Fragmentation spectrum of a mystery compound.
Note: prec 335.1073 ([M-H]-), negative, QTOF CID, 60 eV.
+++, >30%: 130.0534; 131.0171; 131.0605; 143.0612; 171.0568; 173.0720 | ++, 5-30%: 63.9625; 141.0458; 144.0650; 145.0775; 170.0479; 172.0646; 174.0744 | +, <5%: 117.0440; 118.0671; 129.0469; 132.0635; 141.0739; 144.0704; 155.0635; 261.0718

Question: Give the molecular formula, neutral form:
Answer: C16H20N2O4S
Question: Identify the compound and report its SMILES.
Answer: c1ccc(-c2ncco2)c(C)c1NS(=O)(=O)CC(OC)C1CC1
